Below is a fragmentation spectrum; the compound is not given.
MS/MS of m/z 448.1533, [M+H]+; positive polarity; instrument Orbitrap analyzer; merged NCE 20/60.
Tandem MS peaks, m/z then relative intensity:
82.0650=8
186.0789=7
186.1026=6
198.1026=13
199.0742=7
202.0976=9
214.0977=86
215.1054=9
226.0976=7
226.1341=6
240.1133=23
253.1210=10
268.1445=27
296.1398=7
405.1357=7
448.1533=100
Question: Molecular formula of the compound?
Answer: C24H22ClN5O2
Question: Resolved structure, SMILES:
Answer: COc1ccc(-c2cc(N3CCC(C(=O)Nc4cc(Cl)ccc4C#N)CC3)ncn2)cc1
